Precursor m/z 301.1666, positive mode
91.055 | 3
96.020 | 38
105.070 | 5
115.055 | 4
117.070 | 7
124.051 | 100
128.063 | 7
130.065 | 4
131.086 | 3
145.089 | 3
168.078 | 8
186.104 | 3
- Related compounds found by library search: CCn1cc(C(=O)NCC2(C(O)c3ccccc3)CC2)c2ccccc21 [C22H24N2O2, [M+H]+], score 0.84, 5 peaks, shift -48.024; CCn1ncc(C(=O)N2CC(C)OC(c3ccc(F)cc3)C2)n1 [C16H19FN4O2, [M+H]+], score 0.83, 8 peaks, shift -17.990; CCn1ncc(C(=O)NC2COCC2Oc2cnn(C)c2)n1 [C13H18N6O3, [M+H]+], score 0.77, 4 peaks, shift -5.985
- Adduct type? [M+H]+
- Exact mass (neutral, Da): 300.1586
- Deduce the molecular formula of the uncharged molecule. C16H20N4O2
- Exercise: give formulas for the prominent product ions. 168.078 C7H10N3O2+, 128.063 C10H8+, 124.051 C5H6N3O+, 117.070 C9H9+, 96.020 C3H2N3O+
- Assign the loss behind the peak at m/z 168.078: C9H11N
- In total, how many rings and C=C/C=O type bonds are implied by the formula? 9
- Best-matching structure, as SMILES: N1(C(=O)c2cnn(CC)n2)CCOC(c2ccccc2C)C1
- Which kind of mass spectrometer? Bruker timsTOF Pro 2
- Which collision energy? 40 eV
